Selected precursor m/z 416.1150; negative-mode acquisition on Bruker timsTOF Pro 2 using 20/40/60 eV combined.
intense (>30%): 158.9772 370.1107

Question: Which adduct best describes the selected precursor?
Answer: [M+HCOO]-
Question: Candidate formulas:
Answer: C13H26NO7PS (+0.1 ppm), C17H23Cl2N3O2 (+0.2 ppm), C23H18ClN3 (-5.7 ppm), C13H23FNO8P (+6.1 ppm), C20H21NO4S (-6.3 ppm); 105 CHNOPSFCl formulas within 10 ppm
Question: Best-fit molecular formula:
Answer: C17H23Cl2N3O2
Question: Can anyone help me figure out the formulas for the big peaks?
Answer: 370.1107 C17H22Cl2N3O2-; 158.9772 C7H5Cl2-
Question: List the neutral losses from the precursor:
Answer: CH2O2 (formic acid from the adduct) to 370.1107
Question: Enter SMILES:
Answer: CN(C)C(=O)CN1CCC(NC(=O)Cc2ccc(Cl)c(Cl)c2)CC1
